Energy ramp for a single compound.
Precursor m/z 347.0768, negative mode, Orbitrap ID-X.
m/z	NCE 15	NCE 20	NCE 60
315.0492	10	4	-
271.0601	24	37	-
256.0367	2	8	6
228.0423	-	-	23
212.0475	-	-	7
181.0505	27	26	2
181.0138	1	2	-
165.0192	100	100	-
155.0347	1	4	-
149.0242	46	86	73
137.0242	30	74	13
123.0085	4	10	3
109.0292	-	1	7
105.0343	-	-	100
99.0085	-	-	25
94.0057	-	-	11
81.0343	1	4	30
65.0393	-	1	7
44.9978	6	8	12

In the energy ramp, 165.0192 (C8H5O4-) starts as the base peak and 105.0343 (C7H5O-) ends as it.
- Which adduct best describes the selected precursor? [M-H]-
- What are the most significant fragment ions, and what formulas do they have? 271.0601 C15H11O5-; 228.0423 C13H8O4-; 181.0505 C9H9O4-; 165.0192 C8H5O4-; 149.0242 C8H5O3-; 137.0242 C7H5O3-; 123.0085 C6H3O3-; 105.0343 C7H5O-
- Neutral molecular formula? C17H16O8
- Which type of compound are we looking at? Benzene and substituted derivatives / Diphenylethers
- SMILES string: COC(=O)c1c(O)cc(C)cc1Oc1c(OC)cc(O)cc1C(=O)O
